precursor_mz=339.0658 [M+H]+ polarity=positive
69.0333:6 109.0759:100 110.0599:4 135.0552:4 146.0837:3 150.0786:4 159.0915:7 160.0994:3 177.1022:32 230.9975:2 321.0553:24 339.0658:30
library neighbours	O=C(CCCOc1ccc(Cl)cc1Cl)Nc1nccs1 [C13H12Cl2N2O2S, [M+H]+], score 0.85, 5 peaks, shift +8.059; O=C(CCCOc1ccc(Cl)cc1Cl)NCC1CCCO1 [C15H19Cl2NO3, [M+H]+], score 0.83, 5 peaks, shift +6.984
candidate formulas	C16H16Cl2N2O2 (-1.1 ppm), C19H11FO5 (-1.6 ppm), C15H7F5N4 (-1.7 ppm); 61 CHNOPSFCl formulas within 5 ppm
formula	C16H16Cl2N2O2
fragments	321.0553 C16H15Cl2N2O+; 177.1022 C10H13N2O+; 159.0915 C10H11N2+; 109.0759 C6H9N2+; 69.0333 C4H5O+
smiles	Cc1ccc(NC(=O)CCCOc2ccc(Cl)cc2Cl)nc1
name	4-(2,4-dichlorophenoxy)-N-(5-methylpyridin-2-yl)butanamide
instrument	Orbitrap ID-X
collision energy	NCE 30%
